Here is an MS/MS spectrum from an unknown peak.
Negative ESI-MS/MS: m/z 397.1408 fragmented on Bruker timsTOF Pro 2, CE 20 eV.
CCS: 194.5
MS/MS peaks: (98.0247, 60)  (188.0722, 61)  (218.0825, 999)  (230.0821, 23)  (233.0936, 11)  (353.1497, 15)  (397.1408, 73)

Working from [M-H]-: M = 397.1408 + 1.0073 = 398.1481 Da.
Taking C21H22N2O6 from the 141 candidates at 10 ppm (+0.7 ppm error, RDBE 12).
Observed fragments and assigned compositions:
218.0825 C12H12NO3-, loss of C9H9NO3
188.0722 C11H10NO2-, loss of C10H11NO4
98.0247 C4H4NO2-, loss of C17H17NO4
Which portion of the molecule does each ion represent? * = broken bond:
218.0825 *C(=O)C1CC(=O)N(c2ccc(OC)cc2)C1
188.0722 *C1CC(=O)N(c2ccc(OC)cc2)C1
Here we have 2-methoxy-5-({[1-(4-methoxyphenyl)-5-oxopyrrolidin-3-yl]formamido}methyl)benzoic acid, C21H22N2O6, whose SMILES is COc1ccc(N2CC(C(=O)NCc3ccc(OC)c(C(=O)O)c3)CC2=O)cc1.
